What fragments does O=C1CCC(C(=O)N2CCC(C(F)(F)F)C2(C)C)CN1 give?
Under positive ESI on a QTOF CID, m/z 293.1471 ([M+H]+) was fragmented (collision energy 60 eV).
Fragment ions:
5 to 30%: [83.0313,83.0744 [C5H9N+],91.0551,95.0304,98.0606 [C5H8NO+],109.0284 [C6H5O2+],111.0608 [C7H8F+],131.0675 [C7H9F2+],132.0627 [C6H8F2N+]]
over 30%: [109.0453,128.0877 [C7H11FN+],152.0689 [C6H9F3N+]]
